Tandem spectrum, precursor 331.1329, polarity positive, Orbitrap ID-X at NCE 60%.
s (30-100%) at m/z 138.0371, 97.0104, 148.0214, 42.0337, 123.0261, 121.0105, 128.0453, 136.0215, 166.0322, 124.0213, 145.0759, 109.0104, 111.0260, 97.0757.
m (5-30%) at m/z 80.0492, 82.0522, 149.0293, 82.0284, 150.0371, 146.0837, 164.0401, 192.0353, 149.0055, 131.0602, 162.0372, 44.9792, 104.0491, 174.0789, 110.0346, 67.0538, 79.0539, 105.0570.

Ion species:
[M+H]+
What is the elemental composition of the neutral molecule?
C15H18N6OS
Structure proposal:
Cc1cc(C)n(C(CNC(=O)c2cn(C)nn2)c2cccs2)n1
